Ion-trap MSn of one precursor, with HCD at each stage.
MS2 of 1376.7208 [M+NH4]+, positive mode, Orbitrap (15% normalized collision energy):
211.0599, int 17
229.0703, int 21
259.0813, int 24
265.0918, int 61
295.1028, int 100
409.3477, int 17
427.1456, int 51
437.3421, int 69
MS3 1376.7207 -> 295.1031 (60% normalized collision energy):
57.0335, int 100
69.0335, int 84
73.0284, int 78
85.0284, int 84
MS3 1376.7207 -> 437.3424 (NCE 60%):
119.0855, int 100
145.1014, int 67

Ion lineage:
C67H110NO28+ -(C56H91NO19)-> C11H19O9+
Assigned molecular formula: C67H106O28
So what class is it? Lipids and lipid-like molecules > Prenol lipids > Terpene glycosides
Report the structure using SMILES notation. C=CC(C)(O)CCC=C(C)C(=O)OC1CC2(C(=O)O)CCC3(C)C(=CCC4C5(C)CCC(OC6OC(COC7OCC(O)C(O)C7O)C(O)C(OC7OCC(O)C(O)C7O)C6OC6OC(CO)C(O)C(O)C6OC6OCC(O)C(O)C6O)C(C)(C)C5CCC43C)C2CC1(C)C
